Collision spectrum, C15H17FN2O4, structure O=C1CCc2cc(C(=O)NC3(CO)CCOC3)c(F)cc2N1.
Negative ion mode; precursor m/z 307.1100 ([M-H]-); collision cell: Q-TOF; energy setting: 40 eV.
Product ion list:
abundant (above 30% of base peak) at m/z 164.0520 [C9H7FNO-]	307.1117 [C15H16FN2O4-]	189.0476 [C10H6FN2O-].
less abundant (5-30%) at m/z 162.0355	247.0889 [C13H12FN2O2-]	207.0587 [C10H8FN2O2-]	289.1002 [C15H14FN2O3-]	259.0889 [C14H12FN2O2-].
low abundance (below 5%) at m/z 144.0458 [C9H6NO-]	146.0411 [C9H5FN-]	177.0587	136.0570 [C8H7FN-].
